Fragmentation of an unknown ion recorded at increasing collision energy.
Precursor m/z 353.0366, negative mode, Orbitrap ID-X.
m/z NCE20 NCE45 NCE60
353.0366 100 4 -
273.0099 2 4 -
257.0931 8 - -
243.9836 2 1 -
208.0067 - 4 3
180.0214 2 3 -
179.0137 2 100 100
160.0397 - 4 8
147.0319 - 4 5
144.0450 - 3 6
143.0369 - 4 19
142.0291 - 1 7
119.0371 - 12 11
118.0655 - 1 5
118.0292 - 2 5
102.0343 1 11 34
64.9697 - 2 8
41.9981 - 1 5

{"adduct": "[M-H]-", "fragments": "102.0343 C7H4N-", "formula": "C15H15ClN2O4S", "smiles": "CN(Cc1ccco1)S(=O)(=O)c1cc2c(cc1Cl)CCC(=O)N2"}
